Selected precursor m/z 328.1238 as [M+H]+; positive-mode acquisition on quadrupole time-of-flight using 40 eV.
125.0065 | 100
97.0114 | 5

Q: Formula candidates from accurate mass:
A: C16H23ClNO2P (+3.1 ppm), C10H16F3N5O4 (+3.3 ppm), C16H17N5OS (+3.5 ppm); 50 CHNOPSFCl formulas within 10 ppm
Q: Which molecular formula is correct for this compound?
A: C16H17N5OS
Q: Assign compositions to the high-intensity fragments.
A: 125.0065 C6H5OS+, 97.0114 C5H5S+
Q: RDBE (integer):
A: 11
Q: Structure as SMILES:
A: Cc1ccsc1C(=O)Nc1ccccc1-c1nnnn1C(C)C
